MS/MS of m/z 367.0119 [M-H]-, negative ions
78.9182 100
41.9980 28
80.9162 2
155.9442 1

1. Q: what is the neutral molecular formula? C15H17BrN2O2S
2. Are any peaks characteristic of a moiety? 78.9182 = bromide, 41.9980 = cyanate
3. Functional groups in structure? amide; alcohol; pyridine; thiophene; aryl bromide
4. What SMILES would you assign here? O=C(NCCC(CCO)c1cccs1)c1cncc(Br)c1
5. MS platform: Orbitrap ID-X
6. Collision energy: 60% (normalized)
